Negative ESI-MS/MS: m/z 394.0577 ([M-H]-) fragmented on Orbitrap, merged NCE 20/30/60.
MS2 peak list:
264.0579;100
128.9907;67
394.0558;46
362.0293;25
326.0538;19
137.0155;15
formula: C18H13ClF3N3O2
smiles: COC(=O)C1=C(C)NC(c2ncc(F)cc2F)=NC1c1ccc(F)cc1Cl
name: Bay 41-4109 racemate
